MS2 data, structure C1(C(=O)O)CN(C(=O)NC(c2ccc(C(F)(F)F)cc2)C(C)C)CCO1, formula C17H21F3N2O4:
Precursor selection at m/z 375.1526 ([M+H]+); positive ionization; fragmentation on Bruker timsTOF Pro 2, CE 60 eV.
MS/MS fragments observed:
86.0611 347
109.0455 179
119.0300 29
132.0663 28
133.0460 46
139.0365 26
153.0519 33
159.0424 999
